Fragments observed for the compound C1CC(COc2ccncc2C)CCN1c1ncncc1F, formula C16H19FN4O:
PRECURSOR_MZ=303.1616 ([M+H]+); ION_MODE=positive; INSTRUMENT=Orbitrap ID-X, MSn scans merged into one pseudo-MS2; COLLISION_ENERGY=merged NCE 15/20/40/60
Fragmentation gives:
194.109 ... 999; 126.046 ... 173; 69.070 ... 81; 97.020 ... 67; 140.062 ... 65; 166.078 ... 56; 41.039 ... 40; 70.009 ... 38; 81.070 ... 35; 110.060 ... 31; 79.054 ... 28; 77.013 ... 23.
